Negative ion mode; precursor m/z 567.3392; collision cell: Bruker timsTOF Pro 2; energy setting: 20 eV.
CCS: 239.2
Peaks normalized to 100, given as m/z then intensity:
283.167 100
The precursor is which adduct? [2M-H]-. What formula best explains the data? C14H24N2O4.
